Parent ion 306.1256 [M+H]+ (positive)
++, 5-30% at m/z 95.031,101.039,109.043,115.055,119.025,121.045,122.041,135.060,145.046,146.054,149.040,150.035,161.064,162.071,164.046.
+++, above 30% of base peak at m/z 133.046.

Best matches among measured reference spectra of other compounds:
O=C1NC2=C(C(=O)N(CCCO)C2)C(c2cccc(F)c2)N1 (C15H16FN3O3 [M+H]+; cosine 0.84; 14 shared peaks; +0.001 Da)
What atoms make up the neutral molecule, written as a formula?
C15H16FN3O3
Structure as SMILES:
O=C1NC2=C(C(=O)N(CCCO)C2)C(c2ccc(F)cc2)N1
Instrument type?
Bruker timsTOF Pro 2
Energy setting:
60 eV
Collision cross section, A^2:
171.4
